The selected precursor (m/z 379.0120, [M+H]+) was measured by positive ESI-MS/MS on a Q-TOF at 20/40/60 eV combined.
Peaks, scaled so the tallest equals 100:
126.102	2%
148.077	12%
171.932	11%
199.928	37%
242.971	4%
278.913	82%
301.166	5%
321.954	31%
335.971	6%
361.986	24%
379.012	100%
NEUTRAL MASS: 378.0049
PRECURSOR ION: C13H17BrFN2O3S+
FRAGMENTS: 321.954 C10H10BrFNO3S+, 278.913 C8H5BrFO3S+, 199.928 C7H2BrFO+
FORMULA: C13H16BrFN2O3S
GROUPS: amide; secondary amine; benzene ring; piperazine; aryl fluoride; aryl bromide
NAME: 1-(5-bromo-2-fluoro-3-methanesulfonylbenzoyl)-3-methylpiperazine
SMILES: CC1CN(C(=O)c2cc(Br)cc(S(C)(=O)=O)c2F)CCN1
